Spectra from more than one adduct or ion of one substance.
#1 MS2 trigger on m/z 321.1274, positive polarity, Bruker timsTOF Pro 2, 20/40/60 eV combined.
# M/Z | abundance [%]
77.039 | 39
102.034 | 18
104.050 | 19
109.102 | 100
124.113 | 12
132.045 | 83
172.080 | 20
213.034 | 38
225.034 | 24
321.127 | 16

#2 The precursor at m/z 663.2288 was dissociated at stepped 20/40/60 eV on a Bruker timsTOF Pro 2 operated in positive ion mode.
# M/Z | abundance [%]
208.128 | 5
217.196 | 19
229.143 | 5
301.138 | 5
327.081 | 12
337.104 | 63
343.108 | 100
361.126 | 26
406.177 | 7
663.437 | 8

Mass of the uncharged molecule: 320.1201 from 321.1274 as [M+H]+; 320.1198 from 663.2288 as [2M+Na]+.
formula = C16H20N2O3S
fragments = from the [M+H]+ precursor, 225.034 C9H9N2O3S+; 172.080 C8H14NOS+; 132.045 C8H6NO+; 109.102 C8H13+; 77.039 C6H5+
smiles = O=S(=O)(Cc1noc2ccccc12)N1CCCC1C1CCC1
